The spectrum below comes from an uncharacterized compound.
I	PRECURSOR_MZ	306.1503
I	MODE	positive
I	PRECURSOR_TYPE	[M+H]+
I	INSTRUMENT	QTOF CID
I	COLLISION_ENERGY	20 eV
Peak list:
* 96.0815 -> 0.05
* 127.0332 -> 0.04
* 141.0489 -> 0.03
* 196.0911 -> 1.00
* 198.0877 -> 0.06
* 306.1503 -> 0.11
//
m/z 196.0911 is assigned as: C9H14N3S+. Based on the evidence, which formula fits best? C13H19N7S. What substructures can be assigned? tertiary amine; piperazine; thiazole. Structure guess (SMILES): CC1CN(Cc2nnnn2C2CC2)CCN1c1nccs1.
